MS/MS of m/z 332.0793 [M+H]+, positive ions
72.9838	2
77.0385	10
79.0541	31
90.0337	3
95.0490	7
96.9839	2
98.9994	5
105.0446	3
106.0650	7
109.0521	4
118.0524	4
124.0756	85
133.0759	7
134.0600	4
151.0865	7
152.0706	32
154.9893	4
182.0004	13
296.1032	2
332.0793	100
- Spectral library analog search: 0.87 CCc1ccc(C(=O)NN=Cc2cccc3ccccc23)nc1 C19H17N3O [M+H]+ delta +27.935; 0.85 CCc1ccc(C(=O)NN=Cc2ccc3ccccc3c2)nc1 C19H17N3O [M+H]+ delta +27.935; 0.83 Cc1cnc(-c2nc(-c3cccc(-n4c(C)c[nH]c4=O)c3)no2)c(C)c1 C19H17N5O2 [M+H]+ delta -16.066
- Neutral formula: C16H14ClN3O3
- What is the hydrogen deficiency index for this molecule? 11
- Substance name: N'-[(6-chloro-1,3-benzodioxol-5-yl)methylene]-5-ethyl-2-pyridinecarbohydrazide
- Putative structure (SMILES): CCc1ccc(C(=O)NN=Cc2cc3c(cc2Cl)OCO3)nc1
- MS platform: Orbitrap ID-X, MSn scans merged into one pseudo-MS2
- Energy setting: merged NCE 15/20/30/40/60
